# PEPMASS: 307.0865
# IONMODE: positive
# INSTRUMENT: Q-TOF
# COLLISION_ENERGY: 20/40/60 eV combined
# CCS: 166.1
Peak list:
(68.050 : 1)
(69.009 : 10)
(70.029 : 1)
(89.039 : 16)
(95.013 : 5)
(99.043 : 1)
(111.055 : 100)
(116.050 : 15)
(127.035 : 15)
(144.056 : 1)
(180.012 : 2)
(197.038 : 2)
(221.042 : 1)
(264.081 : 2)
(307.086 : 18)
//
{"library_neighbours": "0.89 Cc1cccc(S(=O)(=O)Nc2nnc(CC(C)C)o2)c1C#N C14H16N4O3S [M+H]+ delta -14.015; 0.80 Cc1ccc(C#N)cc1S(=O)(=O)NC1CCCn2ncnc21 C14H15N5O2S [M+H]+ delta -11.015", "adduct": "[M+H]+", "neutral_mass": "306.0787", "formula": "C13H14N4O3S", "precursor_ion": "C13H15N4O3S+", "smiles": "CCCc1nnc(NS(=O)(=O)c2cccc(C)c2C#N)o1"}
